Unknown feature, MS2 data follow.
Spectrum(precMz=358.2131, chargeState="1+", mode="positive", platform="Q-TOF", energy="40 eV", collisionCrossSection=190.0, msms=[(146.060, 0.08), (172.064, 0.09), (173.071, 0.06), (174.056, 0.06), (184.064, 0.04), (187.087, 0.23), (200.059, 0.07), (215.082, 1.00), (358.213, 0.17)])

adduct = [M+H]+
formula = C20H27N3O3
smiles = COc1ccc(-n2nc(C(=O)N3CCOC(C(C)(C)C)C3)cc2C)cc1
